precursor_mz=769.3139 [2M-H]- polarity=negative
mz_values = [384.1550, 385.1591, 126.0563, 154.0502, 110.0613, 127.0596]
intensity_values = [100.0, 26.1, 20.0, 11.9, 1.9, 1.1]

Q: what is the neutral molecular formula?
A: C18H22F3N3O3
Q: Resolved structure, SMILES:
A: O=C(O)C1CCCN1CC(=O)N1CCN(c2cccc(C(F)(F)F)c2)CC1
Q: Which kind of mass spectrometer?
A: Bruker timsTOF Pro 2
Q: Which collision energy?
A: 20/40/60 eV combined
Q: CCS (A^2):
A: 266.0
